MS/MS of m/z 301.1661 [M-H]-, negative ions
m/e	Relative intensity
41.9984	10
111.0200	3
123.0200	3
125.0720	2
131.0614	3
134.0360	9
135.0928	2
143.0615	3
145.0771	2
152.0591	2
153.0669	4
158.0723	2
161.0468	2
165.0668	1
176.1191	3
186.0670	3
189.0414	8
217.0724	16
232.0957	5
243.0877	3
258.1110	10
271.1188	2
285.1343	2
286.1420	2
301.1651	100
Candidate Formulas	C11H23ClN8 (-0.1 ppm), C11H22F4N4O (+1.3 ppm), C15H26O6 (+1.4 ppm), C16H22N4O2 (-3.0 ppm); 8 CHNOPSFCl formulas within 5 ppm
Formula	C16H22N4O2
Fragments	258.1110 C13H14N4O2-, 217.0724 C10H9N4O2-, 41.9984 CNO-
Rdbe	8
Class	Organic acids and derivatives > Carboxylic acids and derivatives > Amino acids, peptides, and analogues
Np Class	Alkaloids; Histidine alkaloids
Name	Aurantiamine
Smiles	C=CC(C)(C)c1[nH]cnc1C=C1NC(=O)C(C(C)C)NC1=O
Reported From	Penicillium neoechinulatum, Penicillium canescens, Penicillium aurantiogriseum
Instrument	Orbitrap ID-X
Collision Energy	merged NCE 20/45/60
